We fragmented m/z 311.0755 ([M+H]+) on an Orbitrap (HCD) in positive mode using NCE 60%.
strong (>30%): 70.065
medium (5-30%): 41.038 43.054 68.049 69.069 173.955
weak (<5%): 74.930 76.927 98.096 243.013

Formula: C14H19BrN2O
Fragments: 173.955 C5H5BrNO+; 70.065 C4H8N+; 69.069 C5H9+; 68.049 C4H6N+; 41.038 C3H5+
Smiles: Brc1cnccc1OC1CCN(C2CCCC2)C1
